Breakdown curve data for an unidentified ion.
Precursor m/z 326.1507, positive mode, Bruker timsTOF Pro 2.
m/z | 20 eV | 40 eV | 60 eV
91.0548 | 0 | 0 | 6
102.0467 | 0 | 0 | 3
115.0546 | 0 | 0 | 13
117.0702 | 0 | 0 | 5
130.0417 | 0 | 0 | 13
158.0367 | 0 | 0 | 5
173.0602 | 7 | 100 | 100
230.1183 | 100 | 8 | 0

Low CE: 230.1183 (C14H16NO2+) most intense. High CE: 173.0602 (C11H9O2+) most intense.
Q: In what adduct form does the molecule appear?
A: [M+H]+
Q: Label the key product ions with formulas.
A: 230.1183 C14H16NO2+; 173.0602 C11H9O2+; 115.0546 C9H7+
Q: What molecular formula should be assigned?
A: C18H19N3O3
Q: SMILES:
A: CCc1ccc2occ(C(=O)NCCCn3cccnc3=O)c2c1
Q: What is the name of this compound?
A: 5-ethyl-N-[3-(2-oxo-1,2-dihydropyrimidin-1-yl)propyl]-1-benzofuran-3-carboxamide
